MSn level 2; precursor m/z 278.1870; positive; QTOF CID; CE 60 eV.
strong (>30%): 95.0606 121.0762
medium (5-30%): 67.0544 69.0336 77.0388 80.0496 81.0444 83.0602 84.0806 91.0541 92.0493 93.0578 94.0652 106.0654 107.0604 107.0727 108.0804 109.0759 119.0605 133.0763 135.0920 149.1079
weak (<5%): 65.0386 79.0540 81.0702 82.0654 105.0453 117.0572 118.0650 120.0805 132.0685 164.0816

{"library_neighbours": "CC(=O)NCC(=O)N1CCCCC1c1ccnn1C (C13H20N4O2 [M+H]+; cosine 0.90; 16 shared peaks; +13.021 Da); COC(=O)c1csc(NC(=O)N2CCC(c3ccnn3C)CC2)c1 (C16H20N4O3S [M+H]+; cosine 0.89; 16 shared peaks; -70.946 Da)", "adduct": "[M+H]+", "neutral_mass": "277.1790", "formula": "C15H23N3O2", "smiles": "C1CC(c2ccnn2C)CCN1C(=O)CC1CCOC1"}
